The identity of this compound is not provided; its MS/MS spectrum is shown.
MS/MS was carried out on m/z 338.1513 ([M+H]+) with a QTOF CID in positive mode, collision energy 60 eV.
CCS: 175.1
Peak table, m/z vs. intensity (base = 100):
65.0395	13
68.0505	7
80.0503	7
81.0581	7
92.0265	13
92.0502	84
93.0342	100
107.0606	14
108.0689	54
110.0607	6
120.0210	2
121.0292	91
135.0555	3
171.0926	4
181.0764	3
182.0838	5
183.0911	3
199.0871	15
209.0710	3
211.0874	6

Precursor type [M+H]+; M(neutral) = 338.1513 - 1.0073 = 337.1440 Da.
Of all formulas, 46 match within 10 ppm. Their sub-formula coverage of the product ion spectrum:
C9H20FN9O2S -1.3 ppm, 99%
C12H19N9OS +2.1 ppm, 99%
C19H19N3O3 +4.1 ppm, 100%
C9H17F2N9O3 +5.3 ppm, 100%
C13H20N7O2P +7.2 ppm, 100%
Coverage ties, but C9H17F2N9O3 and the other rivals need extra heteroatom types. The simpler C19H19N3O3 is right (+4.1 ppm; RDBE 12).
How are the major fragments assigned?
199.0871 C12H11N2O+, loss of C7H9NO2
121.0292 C7H5O2+, loss of C12H15N3O
108.0689 C6H8N2+, loss of C13H12NO3
93.0342 C6H5O+, loss of C13H15N3O2
92.0502 C6H6N+, loss of C13H14N2O3
Formula C19H19N3O3 - structure Cc1ccc(NC(=O)c2cccc(OCc3c(C)noc3C)c2)nc1.
